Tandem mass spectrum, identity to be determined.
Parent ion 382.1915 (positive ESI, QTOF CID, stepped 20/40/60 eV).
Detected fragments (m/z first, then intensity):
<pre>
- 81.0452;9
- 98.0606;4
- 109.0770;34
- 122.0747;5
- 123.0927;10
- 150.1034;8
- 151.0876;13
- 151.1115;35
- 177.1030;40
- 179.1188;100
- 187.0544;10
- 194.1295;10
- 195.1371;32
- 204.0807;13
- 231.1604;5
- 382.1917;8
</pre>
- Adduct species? [M+H]+
- Monoisotopic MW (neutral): 381.1835
- Composition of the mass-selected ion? C17H28N5O3S+
- Annotate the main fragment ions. 179.1188 C10H15N2O+; 177.1030 C10H13N2O+; 151.0876 C8H11N2O+; 123.0927 C7H11N2+; 109.0770 C6H9N2+
- The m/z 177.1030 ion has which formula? C10H13N2O+
- The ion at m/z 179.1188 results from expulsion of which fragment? C7H13N3O2S
- What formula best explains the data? C17H27N5O3S
- double_bond_equivalents: 7
- Please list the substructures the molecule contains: sulfonamide; imidazole; pyrazole
- Record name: N-[(2R,3S)-2-(1-ethyl-1H-pyrazol-4-yl)oxan-3-yl]-1-(2-methylpropyl)-1H-imidazole-4-sulfonamide
- Propose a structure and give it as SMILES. C1COC(c2cnn(CC)c2)C(NS(=O)(=O)c2cn(CC(C)C)cn2)C1
